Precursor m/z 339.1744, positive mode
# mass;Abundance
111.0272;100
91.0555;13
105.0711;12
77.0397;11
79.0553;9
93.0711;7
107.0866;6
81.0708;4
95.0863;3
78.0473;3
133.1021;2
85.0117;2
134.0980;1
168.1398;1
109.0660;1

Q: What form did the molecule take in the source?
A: [M+H]+
Q: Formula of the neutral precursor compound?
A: C17H26N2O3S
Q: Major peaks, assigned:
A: 111.0272 C6H7S+, 107.0866 C8H11+, 105.0711 C8H9+, 93.0711 C7H9+, 91.0555 C7H7+, 81.0708 C6H9+, 79.0553 C6H7+, 77.0397 C6H5+
Q: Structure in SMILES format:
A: s1cc(C)c(CNC(=O)NCC2CCC3(CCOCC3)C2O)c1
Q: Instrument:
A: Bruker timsTOF Pro 2
Q: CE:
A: 60 eV
Q: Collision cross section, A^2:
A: 180.4
